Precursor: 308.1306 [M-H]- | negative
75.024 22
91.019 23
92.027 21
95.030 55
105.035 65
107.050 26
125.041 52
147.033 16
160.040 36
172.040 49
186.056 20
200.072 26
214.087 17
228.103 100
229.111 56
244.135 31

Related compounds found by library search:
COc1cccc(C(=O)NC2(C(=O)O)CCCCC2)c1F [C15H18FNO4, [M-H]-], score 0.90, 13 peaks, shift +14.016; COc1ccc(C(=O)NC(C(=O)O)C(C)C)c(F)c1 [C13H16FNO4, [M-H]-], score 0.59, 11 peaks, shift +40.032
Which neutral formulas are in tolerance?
C16H20FNO4 (+0.8 ppm), C16H23NO3S (-6.4 ppm), C14H20ClN5O (+7.2 ppm); 30 CHNOPSFCl formulas within 10 ppm
Which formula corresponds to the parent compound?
C16H20FNO4
Write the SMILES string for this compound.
COc1cccc(C(=O)NC2(C(=O)O)CCC(C)CC2)c1F
Instrument:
Bruker timsTOF Pro 2
Collision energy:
40 eV
Collision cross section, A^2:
176.8
